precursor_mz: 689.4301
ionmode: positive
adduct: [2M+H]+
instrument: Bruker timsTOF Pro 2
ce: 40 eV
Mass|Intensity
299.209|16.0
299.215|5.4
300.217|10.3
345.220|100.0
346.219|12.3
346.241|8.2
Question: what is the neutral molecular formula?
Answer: C20H28N2O3
Question: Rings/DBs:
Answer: 8
Question: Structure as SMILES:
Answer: O=C(CN1CCCC1C(=O)O)NCC1(c2ccccc2)CCCCC1
